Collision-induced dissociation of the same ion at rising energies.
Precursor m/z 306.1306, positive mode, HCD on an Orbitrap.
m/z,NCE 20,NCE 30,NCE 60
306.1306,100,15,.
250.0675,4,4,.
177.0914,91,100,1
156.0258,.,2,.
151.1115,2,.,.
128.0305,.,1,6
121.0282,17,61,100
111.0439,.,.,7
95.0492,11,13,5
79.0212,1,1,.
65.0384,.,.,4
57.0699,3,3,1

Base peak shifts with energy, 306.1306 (C17H18F2NO2+) first, then 121.0282 (C7H5O2+) at the top of the ramp.
ADDUCT: [M+H]+
FORMULA: C17H17F2NO2
CLASS: Anilides
SMILES: CCCCOc1ccc(C(=O)Nc2ccc(F)cc2F)cc1
